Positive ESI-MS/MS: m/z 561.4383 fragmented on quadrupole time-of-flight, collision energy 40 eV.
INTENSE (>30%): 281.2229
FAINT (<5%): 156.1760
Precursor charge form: [2M+H]+. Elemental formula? C16H28N2O2. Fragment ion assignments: 281.2229 C16H29N2O2+, 156.1760 C10H22N+. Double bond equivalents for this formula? 4. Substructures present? amide; lactam. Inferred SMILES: CCC1(CC)CCCN(C(=O)C2CCNC(=O)C2)CC1.
